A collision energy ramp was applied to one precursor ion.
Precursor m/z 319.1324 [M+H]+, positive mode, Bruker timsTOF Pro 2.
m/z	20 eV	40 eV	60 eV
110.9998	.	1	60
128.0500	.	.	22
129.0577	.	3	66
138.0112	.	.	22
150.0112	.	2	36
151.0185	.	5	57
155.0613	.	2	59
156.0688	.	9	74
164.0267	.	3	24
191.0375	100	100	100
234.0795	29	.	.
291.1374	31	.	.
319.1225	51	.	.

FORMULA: C16H19ClN4O
SMILES: CN1CCCN(Cc2ccn(-c3ccc(Cl)cc3)n2)CC1=O
